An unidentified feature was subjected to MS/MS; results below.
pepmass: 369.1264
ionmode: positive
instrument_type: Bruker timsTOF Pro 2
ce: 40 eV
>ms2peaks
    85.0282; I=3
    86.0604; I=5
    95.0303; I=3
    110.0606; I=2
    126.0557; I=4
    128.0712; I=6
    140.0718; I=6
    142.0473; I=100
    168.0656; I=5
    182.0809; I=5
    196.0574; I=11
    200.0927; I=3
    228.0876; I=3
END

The [M+H]+ assignment implies a neutral mass of 369.1264 - 1.0073 = 368.1191 Da.
At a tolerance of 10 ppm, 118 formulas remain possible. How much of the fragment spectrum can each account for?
C10H18F2N8O3S +0.2 ppm, 100%
C14H19F3N2O6 -1.1 ppm, 100%
C17H18F2N2O5 +2.0 ppm, 100%
Coverage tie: C17H18F2N2O5 and C14H19F3N2O6. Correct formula C17H18F2N2O5, mass error +2.0 ppm, RDBE 9.
The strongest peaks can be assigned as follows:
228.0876 C10H14NO5+, loss of C7H5F2N
196.0574 C10H8F2NO+, loss of C7H11NO4
182.0809 C9H12NO3+, loss of C8H7F2NO2
168.0656 C8H10NO3+, loss of C9H9F2NO2
142.0473 C7H6F2N+, loss of C10H13NO5
128.0712 C6H10NO2+, loss of C11H9F2NO3
86.0604 C4H8NO+, loss of C13H11F2NO4
This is 2-{4-[1-(2,4-difluorophenyl)-5-oxopyrrolidine-3-carbonyl]morpholin-2-yl}acetic acid (C17H18F2N2O5): O=C(O)CC1CN(C(=O)C2CC(=O)N(c3ccc(F)cc3F)C2)CCO1
